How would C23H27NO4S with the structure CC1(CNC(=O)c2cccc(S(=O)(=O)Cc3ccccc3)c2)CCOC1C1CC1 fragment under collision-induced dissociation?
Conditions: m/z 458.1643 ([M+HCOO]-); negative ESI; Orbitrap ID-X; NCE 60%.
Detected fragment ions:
44.9977:44 63.9619:100[O2S-] 139.9932:86[C6H4O2S-] 155.0166:38[C7H7O2S-] 167.0861:10 231.0478:8[C13H11O2S-] 257.1416:36 289.1314:18
